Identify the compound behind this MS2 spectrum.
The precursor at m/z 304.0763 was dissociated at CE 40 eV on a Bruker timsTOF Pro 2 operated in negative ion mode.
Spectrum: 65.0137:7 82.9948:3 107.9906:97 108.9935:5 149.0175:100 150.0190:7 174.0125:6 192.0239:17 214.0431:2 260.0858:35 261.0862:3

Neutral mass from [M-H]-: 304.0763 + 1.0073 = 305.0836 Da.
Of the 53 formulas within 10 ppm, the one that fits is C14H15N3O3S (+0.5 ppm, RDBE 9).
Fragment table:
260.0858 C13H14N3OS-, loss of carbon dioxide (CO2)
192.0239 C8H6N3OS-, loss of C6H8O2
174.0125 C8H4N3S-, loss of C6H10O3
149.0175 C7H5N2S-, loss of C7H9NO3
82.9948 C4H3S-, loss of C10H11N3O3
65.0137 C3HN2-, loss of C11H13NO3S
Fragments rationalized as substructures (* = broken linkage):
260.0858 *C1CCCN(C(=O)c2cc(-c3cccs3)[nH]n2)C1
192.0239 *N(*)C(=O)c1cc(-c2cccs2)[nH]n1
149.0175 *c1cc(-c2cccs2)[nH]n1
82.9948 *c1cccs1
Compound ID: 1-[5-(thiophen-2-yl)-1H-pyrazole-3-carbonyl]piperidine-3-carboxylic acid; molecular formula C14H15N3O3S; SMILES O=C(O)C1CCCN(C(=O)c2cc(-c3cccs3)[nH]n2)C1
